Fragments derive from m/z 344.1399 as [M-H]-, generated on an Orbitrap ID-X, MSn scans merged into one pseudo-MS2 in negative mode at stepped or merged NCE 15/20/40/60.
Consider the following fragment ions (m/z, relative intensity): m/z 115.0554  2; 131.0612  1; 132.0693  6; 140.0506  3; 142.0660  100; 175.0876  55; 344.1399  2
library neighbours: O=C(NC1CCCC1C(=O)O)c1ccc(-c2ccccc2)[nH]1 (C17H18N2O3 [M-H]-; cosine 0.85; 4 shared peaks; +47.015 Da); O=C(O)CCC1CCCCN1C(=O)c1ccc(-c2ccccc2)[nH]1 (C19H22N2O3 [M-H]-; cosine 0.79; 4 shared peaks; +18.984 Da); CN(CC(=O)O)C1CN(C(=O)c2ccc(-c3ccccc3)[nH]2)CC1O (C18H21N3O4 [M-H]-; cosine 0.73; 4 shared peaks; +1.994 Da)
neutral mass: 345.1477
formula: C21H19N3O2
fragments: 175.0876 C10H11N2O-, 142.0660 C10H8N-, 132.0693 C8H8N2-
groups: amide, urea, benzene ring
smiles: CC(=O)N1CCc2cc(NC(=O)Nc3cccc4ccccc34)ccc21
